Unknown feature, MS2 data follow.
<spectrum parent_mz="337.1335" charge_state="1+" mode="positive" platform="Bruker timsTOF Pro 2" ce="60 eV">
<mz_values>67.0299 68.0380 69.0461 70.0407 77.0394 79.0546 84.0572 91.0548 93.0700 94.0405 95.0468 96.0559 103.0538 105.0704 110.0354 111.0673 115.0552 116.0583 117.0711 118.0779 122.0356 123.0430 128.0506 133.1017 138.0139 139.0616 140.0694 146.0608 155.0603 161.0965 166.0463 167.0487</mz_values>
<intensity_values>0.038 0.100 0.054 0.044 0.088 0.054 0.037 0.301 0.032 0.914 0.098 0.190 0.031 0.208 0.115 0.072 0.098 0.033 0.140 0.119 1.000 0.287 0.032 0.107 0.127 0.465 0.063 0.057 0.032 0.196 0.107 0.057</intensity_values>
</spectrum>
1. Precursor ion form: [M+H]+
2. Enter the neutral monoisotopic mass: 336.1256
3. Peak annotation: 139.0616 C5H7N4O+, 122.0356 C5H4N3O+, 94.0405 C4H4N3+
4. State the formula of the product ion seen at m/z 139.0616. C5H7N4O+
5. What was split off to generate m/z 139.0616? C10H14O2S
6. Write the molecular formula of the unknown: C15H20N4O3S
7. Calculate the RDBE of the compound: 8
8. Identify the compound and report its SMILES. Cn1ncc(NS(=O)(=O)c2ccc(C(C)(C)C)cc2)c1C(N)=O
